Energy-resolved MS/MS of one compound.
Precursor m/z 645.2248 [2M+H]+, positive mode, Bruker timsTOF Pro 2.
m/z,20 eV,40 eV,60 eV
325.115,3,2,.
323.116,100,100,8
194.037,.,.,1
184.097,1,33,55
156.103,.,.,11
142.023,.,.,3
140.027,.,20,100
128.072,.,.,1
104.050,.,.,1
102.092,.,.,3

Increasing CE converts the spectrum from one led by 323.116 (C16H20ClN2O3+) to one led by 140.027 (C7H7ClN+).
Major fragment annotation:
323.116 C16H20ClN2O3+, 184.097 C9H14NO3+, 156.103 C8H14NO2+, 140.027 C7H7ClN+
Molecular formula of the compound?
C16H19ClN2O3
Which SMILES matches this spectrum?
C1CCOCCN1C(=O)C1CC(=O)N(c2ccccc2Cl)C1
